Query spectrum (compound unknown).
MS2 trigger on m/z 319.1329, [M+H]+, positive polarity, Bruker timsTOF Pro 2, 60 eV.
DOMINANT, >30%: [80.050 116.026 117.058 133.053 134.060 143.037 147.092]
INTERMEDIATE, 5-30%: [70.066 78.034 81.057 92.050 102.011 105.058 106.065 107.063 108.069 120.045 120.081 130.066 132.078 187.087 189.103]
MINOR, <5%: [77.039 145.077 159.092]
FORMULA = C16H19ClN4O
SMILES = Cc1nn(CC(=O)N2CCCC2c2ccccn2)c(C)c1Cl
